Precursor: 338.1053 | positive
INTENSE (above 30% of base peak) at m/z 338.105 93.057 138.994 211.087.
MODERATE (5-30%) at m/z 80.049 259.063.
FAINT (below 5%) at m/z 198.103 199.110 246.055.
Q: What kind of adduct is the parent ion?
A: [M+H]+
Q: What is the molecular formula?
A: C19H16ClN3O
Q: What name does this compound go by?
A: 2-chloro-N-{3-[(4-pyridinylmethyl)amino]phenyl}benzamide
Q: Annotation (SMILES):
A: O=C(Nc1cccc(NCc2ccncc2)c1)c1ccccc1Cl
Q: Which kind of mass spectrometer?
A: Orbitrap ID-X
Q: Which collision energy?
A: NCE 20/45/60 merged
